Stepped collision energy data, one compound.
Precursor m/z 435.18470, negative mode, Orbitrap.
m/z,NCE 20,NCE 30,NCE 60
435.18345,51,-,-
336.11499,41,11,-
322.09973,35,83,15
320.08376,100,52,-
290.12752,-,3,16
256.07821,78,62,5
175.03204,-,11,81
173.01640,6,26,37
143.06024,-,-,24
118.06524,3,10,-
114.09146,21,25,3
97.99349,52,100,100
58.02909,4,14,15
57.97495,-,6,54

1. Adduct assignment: [M-H]-
2. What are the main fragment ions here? 290.12752 C18H16N3O-, 175.03204 C9H7N2S-, 173.01640 C9H5N2S-, 118.06524 C8H8N-, 114.09146 C6H12NO-, 97.99349 C3H2N2S-, 58.02909 C2H4NO-, 57.97495 CNS-
3. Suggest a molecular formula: C24H28N4O2S
4. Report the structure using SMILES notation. N(Cc1ccc(C)cc1)C(=O)c1ccc(-n2ccnc2SCC(=O)NC(C)(C)C)cc1
